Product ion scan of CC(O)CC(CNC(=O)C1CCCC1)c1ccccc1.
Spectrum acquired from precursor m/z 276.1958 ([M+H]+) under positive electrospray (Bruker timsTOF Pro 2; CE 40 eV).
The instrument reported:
m/z	Intensität	Zuordnung
69.0705	20	C5H9+
91.0546	68	C7H7+
97.0652	26	C6H9O+
98.0974	17	C6H12N+
103.0547	15	C8H7+
105.0704	22	C8H9+
106.0666	7	C7H8N+
115.0542	13	C9H7+
117.0701	64	C9H9+
119.0729	7	C8H9N+
120.0812	18	C8H10N+
129.0699	8	C10H9+
130.0780	22	C10H10+
143.0855	10	C11H11+
145.1015	100	C11H13+
162.1288	36	C11H16N+
